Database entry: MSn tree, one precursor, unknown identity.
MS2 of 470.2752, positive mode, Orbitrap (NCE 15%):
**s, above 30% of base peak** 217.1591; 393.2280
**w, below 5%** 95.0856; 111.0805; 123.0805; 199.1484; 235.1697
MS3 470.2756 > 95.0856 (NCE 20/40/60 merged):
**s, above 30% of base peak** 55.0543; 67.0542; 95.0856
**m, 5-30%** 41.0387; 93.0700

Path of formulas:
C24H40NO8+ -(C17H29NO8)-> C7H11+
adduct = [M+NH4]+
formula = C24H36O8
smiles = CC(=O)OC(C)C(C)(O)C(=O)OC1CCC2(C)CC(=O)C(=C(C)C)CC2C1(C)OC(C)=O
main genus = Laggera
